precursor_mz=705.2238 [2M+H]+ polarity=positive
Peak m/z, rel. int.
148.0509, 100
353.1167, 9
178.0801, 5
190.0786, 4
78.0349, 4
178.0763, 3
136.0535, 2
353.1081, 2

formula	C17H13FN6O2
rdbe	14
smiles	O=C(Cn1nc2ccccn2c1=O)Nc1ccc(-n2cccn2)c(F)c1
name	N-[3-fluoro-4-(1H-pyrazol-1-yl)phenyl]-2-{3-oxo-2H,3H-[1,2,4]triazolo[4,3-a]pyridin-2-yl}acetamide
instrument	Bruker timsTOF Pro 2
collision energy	60 eV
ccs	252.4
